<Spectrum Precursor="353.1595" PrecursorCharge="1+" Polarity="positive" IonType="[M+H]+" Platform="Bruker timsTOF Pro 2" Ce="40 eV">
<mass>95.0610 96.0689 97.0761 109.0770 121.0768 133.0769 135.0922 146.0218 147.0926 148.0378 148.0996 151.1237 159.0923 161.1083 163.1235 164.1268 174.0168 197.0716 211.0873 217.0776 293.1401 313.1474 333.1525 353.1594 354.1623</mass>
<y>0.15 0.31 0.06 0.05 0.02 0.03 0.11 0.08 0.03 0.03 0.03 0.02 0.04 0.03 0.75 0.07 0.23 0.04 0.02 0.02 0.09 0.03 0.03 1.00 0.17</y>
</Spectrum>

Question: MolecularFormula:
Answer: C17H19F3N4O
Question: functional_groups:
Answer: amide; pyridine; piperidine; imidazole; trifluoromethyl
Question: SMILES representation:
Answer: Cn1ccnc1CC1CCN(C(=O)c2ccncc2C(F)(F)F)CC1
